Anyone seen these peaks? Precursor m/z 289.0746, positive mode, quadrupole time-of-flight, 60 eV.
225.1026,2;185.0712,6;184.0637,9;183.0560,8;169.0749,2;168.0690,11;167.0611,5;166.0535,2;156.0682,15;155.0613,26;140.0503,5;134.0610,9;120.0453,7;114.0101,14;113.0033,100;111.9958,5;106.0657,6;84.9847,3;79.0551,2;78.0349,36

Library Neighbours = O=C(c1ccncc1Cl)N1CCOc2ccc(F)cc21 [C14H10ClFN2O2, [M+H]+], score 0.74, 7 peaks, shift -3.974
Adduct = [M+H]+
Candidate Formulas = C11H14FN2O4P (-0.7 ppm), C7H15Cl2FN6O (+1.7 ppm), C15H13ClN2O2 (+2.7 ppm), C18H9FN2O (-8.9 ppm); 50 CHNOPSFCl formulas within 10 ppm
Formula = C15H13ClN2O2
Smiles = CC1COc2ccccc2N1C(=O)c1ccncc1Cl
